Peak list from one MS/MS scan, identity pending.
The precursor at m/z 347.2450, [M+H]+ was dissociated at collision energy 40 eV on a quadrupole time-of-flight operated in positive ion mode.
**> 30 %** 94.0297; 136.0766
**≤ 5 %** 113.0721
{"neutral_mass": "346.2369", "precursor_ion": "C19H31N4O2+", "fragments": "136.0766 C8H10NO+; 94.0297 C5H4NO+", "formula": "C19H30N4O2", "rdbe": "7", "groups": "amide, urea, piperazine", "smiles": "CC(C)n1cccc1C(=O)N1CCN(C(=O)NC2CCCCC2)CC1"}
